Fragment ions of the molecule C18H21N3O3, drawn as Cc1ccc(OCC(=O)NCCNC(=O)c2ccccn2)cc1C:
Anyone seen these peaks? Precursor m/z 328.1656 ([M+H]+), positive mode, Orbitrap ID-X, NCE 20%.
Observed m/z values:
148.087, int 43 = C8H10N3+
149.071, int 77 = C8H9N2O+
160.087, int 11 = C9H10N3+
178.098, int 12 = C9H12N3O+
205.134, int 14 = C12H17N2O+
206.118, int 52 = C12H16NO2+
310.155, int 69 = C18H20N3O2+
328.165, int 100 = C18H22N3O3+
